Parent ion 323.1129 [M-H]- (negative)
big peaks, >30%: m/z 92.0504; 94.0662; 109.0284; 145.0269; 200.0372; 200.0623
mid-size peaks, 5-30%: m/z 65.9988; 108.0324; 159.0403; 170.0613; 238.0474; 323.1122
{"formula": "C15H15F3N4O", "fragments": "170.0613 C11H8NO-, 159.0403 C8H6F3-, 145.0269 C7H4F3-", "smiles": "Cc1n[nH]nc1C(=O)N(Cc1ccccc1C(F)(F)F)C1CC1", "instrument": "Bruker timsTOF Pro 2", "collision_energy": "40 eV", "ccs": "173.0"}
